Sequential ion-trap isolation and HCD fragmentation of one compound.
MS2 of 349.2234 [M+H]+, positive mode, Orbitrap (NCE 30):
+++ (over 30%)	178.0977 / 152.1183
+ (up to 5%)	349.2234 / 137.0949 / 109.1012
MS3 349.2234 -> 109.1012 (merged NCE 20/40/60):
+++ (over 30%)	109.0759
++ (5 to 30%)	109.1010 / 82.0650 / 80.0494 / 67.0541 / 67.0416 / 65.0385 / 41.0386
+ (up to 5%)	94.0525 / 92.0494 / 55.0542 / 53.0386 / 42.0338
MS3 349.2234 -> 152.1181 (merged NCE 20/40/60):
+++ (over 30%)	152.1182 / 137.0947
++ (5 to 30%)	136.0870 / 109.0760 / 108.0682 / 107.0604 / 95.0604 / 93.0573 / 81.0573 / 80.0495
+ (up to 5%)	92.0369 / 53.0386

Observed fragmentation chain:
C18H29N4O3+ -(C10H16N4O3)-> C8H13+
C18H29N4O3+ -(C10H15NO3)-> C8H14N3+
1. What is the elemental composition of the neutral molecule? C18H28N4O3
2. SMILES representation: Cc1ccc(NC(=O)NC(C)C2CC(C(=O)O)C2(C)C)c(N(C)C)n1
